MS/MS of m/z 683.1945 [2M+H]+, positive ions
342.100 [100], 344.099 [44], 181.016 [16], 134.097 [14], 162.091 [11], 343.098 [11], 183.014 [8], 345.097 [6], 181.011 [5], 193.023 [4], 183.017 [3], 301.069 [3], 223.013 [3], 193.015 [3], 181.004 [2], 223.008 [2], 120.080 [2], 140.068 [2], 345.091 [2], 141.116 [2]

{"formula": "C18H16ClN3O2", "fragments": "342.100 C18H17ClN3O2+; 181.016 C8H6ClN2O+; 162.091 C10H12NO+; 134.097 C9H12N+", "rdbe": "12", "smiles": "Cc1ccc(C)c(NC(=O)Cn2cnc3cc(Cl)ccc3c2=O)c1", "instrument": "Bruker timsTOF Pro 2", "collision_energy": "stepped 20/40/60 eV", "ccs": "256.9"}
